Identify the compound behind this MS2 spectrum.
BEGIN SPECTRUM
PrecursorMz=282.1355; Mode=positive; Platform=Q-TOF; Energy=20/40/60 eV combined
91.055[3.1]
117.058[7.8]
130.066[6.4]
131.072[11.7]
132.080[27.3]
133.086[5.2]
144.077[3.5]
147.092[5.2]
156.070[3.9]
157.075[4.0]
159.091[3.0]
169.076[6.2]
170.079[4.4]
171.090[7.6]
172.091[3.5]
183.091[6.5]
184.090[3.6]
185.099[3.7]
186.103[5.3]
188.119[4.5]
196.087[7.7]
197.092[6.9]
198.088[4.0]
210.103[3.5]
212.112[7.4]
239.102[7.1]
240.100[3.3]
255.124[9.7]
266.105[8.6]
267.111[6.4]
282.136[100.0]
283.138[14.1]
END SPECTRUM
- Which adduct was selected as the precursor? [M+H]+
- Proposed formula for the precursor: C15H16N5O+
- Observed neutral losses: CHN (hydrogen cyanide) to 255.124
- Anyone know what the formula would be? C15H15N5O
- Double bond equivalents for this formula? 11
- Structure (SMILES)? Cc1noc2ncnc(Nc3ccc4c(c3)N(C)CC4)c12
